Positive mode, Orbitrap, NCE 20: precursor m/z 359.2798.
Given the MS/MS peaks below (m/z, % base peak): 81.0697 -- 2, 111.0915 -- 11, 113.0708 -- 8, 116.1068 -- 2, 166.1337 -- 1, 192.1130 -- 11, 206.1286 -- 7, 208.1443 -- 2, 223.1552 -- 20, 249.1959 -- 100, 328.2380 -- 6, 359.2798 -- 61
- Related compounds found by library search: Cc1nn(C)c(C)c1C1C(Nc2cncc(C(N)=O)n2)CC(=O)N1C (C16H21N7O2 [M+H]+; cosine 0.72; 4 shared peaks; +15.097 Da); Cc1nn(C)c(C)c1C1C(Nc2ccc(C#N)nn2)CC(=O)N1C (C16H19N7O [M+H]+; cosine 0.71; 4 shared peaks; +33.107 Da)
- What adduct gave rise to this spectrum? [M+H]+
- Formula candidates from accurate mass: C21H42S2 (-0.8 ppm), C11H32F2N10O (-0.9 ppm), C16H34F4N4 (+1.6 ppm), C21H34N4O (-2.1 ppm), C14H31FN10 (+2.2 ppm); 6 CHNOPSFCl formulas within 5 ppm
- Top-ranked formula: C21H34N4O
- What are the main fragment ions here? 249.1959 C15H25N2O+; 223.1552 C11H19N4O+; 192.1130 C10H14N3O+
- Please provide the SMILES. Cc1nn(C)c(C)c1C1C(NC2CCC3(CCCC3)CC2)CC(=O)N1C
